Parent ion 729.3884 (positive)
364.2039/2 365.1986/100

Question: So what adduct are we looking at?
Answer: [2M+H]+
Question: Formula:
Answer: C21H24N4O2
Question: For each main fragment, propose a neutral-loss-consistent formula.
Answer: 365.1986 C21H25N4O2+
Question: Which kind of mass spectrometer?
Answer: Bruker timsTOF Pro 2
Question: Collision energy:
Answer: 20 eV
Question: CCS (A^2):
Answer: 266.3
